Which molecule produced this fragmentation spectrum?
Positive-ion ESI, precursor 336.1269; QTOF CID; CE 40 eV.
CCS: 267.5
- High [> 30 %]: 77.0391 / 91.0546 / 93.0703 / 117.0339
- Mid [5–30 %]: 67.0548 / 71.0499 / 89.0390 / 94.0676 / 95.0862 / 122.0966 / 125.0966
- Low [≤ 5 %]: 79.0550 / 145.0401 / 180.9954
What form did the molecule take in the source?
[M+H]+
Q: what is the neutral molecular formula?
C17H21NO4S
What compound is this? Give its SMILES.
COC1CC(N(C)S(=O)(=O)c2cccc3ccoc23)C12CCC2
Which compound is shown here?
N-{3-methoxyspiro[3.3]heptan-1-yl}-N-methyl-1-benzofuran-7-sulfonamide
